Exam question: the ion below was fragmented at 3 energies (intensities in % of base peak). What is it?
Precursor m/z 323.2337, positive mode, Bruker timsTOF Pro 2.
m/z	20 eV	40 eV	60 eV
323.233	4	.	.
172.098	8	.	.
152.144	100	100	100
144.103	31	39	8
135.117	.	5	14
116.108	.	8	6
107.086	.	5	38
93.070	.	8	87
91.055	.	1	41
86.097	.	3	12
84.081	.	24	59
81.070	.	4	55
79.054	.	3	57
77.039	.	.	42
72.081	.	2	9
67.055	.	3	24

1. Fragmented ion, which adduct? [M+H]+
2. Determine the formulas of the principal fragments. 152.144 C10H18N+, 144.103 C7H14NO2+, 135.117 C10H15+, 107.086 C8H11+, 93.070 C7H9+, 91.055 C7H7+, 86.097 C5H12N+, 84.081 C5H10N+
3. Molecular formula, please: C18H30N2O3
4. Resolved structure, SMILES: COCC(=O)NC(C(=O)N1CCCC2(CC=CCC2)C1)C(C)C
5. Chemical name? N-[(2S)-1-{2-azaspiro[5.5]undec-8-en-2-yl}-3-methyl-1-oxobutan-2-yl]-2-methoxyacetamide
